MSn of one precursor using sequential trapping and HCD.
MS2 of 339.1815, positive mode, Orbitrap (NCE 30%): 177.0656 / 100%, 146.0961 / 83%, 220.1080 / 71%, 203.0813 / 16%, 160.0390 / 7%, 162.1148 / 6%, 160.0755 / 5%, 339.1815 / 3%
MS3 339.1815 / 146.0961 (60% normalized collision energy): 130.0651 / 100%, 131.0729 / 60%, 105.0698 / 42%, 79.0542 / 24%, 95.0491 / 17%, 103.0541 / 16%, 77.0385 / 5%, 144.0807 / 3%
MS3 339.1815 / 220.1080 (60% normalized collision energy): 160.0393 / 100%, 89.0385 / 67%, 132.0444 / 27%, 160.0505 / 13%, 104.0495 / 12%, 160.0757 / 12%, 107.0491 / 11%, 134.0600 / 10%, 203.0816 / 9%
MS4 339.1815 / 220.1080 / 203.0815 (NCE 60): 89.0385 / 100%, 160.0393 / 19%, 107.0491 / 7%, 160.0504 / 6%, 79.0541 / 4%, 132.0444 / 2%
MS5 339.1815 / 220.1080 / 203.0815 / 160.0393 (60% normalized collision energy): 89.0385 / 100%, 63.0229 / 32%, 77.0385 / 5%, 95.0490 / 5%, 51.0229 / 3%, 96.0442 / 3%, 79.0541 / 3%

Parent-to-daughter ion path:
C19H23N4O2+, minus C9H11N3O2 gives C10H12N+
C19H23N4O2+, minus C8H9N gives C11H14N3O2+, minus H3N gives C11H11N2O2+, minus C2H5N gives C9H6NO2+
Adduct: [M+H]+
Formula: C19H22N4O2
Smiles: CN1CCN(C(=O)c2ccc(CNC(N)=O)cc2)Cc2ccccc21
